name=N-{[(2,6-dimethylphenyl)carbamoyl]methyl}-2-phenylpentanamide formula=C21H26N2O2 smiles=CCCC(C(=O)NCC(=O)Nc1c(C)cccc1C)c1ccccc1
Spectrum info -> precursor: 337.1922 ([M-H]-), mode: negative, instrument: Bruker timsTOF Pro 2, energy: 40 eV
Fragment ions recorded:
s, above 30% of base peak at m/z 177.1035 [C10H13N2O-] 159.0928 [C10H11N2-] 120.0825 [C8H10N-].
m, 5-30% at m/z 130.0661 [C9H8N-] 203.0812 [C11H11N2O2-].
w, below 5% at m/z 173.0471 [C10H7NO2-] 143.0744 [C10H9N-].
